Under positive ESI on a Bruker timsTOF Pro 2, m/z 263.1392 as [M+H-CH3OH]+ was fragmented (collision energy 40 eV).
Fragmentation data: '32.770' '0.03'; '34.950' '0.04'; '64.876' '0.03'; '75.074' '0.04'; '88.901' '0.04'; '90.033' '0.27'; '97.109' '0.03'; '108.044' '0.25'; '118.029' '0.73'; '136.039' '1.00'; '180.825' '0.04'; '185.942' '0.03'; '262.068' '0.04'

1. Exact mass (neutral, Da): 294.1580
2. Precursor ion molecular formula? C14H19N2O3+
3. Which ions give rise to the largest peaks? 136.039 C7H6NO2+, 118.029 C7H4NO+, 90.033 C6H4N+
4. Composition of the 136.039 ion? C7H6NO2+
5. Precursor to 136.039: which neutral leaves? C7H13NO
6. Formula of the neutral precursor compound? C15H22N2O4
7. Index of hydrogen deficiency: 6
8. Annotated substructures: carboxylic acid; amide; methoxy; pyridine
9. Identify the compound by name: 6-[(2-methoxy-3,3-dimethylbutyl)carbamoyl]-2-methylpyridine-3-carboxylic acid
10. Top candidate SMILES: COC(CNC(=O)c1ccc(C(=O)O)c(C)n1)C(C)(C)C
